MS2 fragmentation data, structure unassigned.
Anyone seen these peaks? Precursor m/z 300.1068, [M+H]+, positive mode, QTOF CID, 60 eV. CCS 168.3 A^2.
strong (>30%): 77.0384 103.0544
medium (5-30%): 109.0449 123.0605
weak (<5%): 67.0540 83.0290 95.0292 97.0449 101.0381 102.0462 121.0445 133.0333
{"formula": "C14H18FNO3S", "smiles": "O=C(CCc1cccc(F)c1)NC1CCCS(=O)(=O)C1"}
